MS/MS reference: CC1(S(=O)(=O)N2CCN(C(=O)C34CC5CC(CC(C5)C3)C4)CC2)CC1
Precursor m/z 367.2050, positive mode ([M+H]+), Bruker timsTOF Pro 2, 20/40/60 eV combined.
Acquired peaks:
-----
pk 79.055 3 "C6H7+"
pk 93.071 5 "C7H9+"
pk 107.086 4 "C8H11+"
pk 135.118 100 "C10H15+"
pk 203.086 3
pk 339.210 7 "C18H31N2O2S+"
pk 367.206 13 "C19H31N2O3S+"
-----
Collision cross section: 186.6
